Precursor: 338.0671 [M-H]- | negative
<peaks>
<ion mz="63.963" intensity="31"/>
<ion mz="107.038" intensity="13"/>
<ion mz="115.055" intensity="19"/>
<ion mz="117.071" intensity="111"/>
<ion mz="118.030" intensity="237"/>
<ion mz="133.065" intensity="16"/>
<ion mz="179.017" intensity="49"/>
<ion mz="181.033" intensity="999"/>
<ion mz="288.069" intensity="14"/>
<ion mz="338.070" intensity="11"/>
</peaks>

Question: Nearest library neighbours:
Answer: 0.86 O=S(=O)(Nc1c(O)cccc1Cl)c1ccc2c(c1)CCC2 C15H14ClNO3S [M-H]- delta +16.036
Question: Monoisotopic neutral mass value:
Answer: 339.0741
Question: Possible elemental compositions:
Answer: C18H13NO6 (+0.3 ppm), C7H17F3N5O3PS (+0.6 ppm), C16H15F2NO3S (+0.9 ppm), C10H16Cl2FN7O (-9.9 ppm); 92 CHNOPSFCl formulas within 10 ppm
Question: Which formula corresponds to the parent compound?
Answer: C16H15F2NO3S
Question: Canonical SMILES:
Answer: O=S(=O)(Nc1ccccc1OC(F)F)c1ccc2c(c1)CCC2
Question: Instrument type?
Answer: Bruker timsTOF Pro 2
Question: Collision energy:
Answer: 40 eV
Question: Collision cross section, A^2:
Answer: 174.2
